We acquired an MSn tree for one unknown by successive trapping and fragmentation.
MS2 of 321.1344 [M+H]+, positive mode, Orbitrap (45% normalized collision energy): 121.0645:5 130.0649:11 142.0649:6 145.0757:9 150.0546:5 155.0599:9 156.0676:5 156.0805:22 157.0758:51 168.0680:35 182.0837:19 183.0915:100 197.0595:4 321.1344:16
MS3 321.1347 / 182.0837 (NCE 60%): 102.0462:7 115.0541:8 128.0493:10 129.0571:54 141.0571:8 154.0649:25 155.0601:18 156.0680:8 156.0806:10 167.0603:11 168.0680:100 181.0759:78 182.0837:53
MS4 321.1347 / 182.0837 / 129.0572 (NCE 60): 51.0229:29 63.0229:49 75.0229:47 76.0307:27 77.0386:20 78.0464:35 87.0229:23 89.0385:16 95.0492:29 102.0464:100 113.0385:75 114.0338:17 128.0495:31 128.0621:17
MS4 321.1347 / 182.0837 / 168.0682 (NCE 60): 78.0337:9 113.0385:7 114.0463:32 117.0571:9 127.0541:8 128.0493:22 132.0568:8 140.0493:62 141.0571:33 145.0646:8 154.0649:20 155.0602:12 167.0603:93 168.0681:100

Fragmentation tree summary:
C18H17N4O2+, minus C6H7N2O2 gives C12H10N2+, minus C3H3N gives C9H7N+
C18H17N4O2+, minus C6H7N2O2 gives C12H10N2+, minus CH2 gives C11H8N2+
Q: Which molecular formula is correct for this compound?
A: C18H16N4O2
Q: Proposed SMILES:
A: NC(=O)c1cc(OC2CN(c3ccnc4ccccc34)C2)ccn1
